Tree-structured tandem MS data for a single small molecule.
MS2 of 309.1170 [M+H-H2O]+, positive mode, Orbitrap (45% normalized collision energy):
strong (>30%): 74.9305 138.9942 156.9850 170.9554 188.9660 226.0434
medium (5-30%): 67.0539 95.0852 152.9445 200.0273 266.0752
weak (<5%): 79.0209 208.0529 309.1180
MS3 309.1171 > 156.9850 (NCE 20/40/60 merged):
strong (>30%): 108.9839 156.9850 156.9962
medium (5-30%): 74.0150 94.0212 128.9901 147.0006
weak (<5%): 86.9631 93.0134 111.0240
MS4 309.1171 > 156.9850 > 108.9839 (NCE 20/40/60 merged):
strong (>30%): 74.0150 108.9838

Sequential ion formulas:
C16H19ClFN2O+ -(C9H16N2)-> C7H3ClFO+ -(CHFO)-> C6H2Cl+
{"formula": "C16H20ClFN2O2", "smiles": "O=C(c1c(F)cccc1Cl)N1CCN(CC(O)C2CC2)CC1"}
